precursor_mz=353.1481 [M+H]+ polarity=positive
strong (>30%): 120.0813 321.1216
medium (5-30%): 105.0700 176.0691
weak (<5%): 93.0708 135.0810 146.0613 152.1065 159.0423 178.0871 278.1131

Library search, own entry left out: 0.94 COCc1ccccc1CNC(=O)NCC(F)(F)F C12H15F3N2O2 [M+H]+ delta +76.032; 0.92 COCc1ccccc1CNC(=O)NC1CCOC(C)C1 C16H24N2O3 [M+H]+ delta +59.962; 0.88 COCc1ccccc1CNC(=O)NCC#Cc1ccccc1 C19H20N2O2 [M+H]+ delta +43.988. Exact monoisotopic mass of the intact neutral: 352.1399. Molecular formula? C18H19F3N2O2. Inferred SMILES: COCc1ccccc1CNC(=O)NCc1cccc(C(F)(F)F)c1. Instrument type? Bruker timsTOF Pro 2. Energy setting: 20 eV. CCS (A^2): 176.3.
